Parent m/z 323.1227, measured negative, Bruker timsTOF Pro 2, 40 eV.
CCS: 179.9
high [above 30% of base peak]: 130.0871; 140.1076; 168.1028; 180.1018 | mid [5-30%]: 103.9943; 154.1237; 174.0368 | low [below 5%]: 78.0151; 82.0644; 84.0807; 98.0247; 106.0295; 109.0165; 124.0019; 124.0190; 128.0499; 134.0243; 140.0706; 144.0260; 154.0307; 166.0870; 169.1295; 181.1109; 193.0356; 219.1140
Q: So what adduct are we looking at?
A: [M-H]-
Q: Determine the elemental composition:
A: C13H19F3N2O4
Q: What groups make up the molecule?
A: carboxylic acid; amide; lactam; trifluoromethyl
Q: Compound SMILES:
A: CC(C)CC(NC(=O)C1CC(=O)N(CC(F)(F)F)C1)C(=O)O
